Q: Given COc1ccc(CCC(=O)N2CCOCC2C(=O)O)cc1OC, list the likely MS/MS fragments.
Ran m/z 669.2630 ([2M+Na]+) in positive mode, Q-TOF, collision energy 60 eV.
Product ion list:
≤ 5 %: 215.067; 234.072. 5–30 %: 154.041. > 30 %: 154.047; 233.080; 346.126.
